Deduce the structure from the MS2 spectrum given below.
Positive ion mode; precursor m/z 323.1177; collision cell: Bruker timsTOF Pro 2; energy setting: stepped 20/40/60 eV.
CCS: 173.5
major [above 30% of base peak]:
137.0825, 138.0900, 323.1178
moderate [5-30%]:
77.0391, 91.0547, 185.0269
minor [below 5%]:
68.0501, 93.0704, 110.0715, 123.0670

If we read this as [M+H]+, the neutral should be 323.1177 - 1.0073 = 322.1104 Da.
Mass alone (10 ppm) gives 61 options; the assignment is C14H18N4O3S, error +1.4 ppm, RDBE 8.
With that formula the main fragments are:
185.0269 C8H9O3S+, loss of C6H10N4
137.0825 C6H9N4+, loss of C8H10O3S
93.0704 C7H9+, loss of C7H10N4O3S
91.0547 C7H7+, loss of C7H12N4O3S
77.0391 C6H5+, loss of C8H14N4O3S; phenyl
Explained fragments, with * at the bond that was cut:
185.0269 *S(=O)(=O)c1cc(C)ccc1OC
137.0825 *Nc1nc(C2CC2)nn1C
93.0704 *c1ccc(C)cc1*
91.0547 *c1ccc(C)cc1*
Structure: COc1ccc(C)cc1S(=O)(=O)Nc1nc(C2CC2)nn1C (C14H18N4O3S).
Some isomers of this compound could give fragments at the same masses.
